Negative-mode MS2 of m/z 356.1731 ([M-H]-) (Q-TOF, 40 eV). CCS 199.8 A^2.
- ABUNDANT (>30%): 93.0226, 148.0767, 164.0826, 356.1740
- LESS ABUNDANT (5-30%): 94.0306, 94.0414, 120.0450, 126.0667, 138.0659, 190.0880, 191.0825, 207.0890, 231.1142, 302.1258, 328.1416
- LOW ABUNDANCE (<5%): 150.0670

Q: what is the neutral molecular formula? C18H23N5O3
Tentative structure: COCc1nc2n(n1)CC(NC(=O)c1ccnc(OC3CCC3)c1)CC2
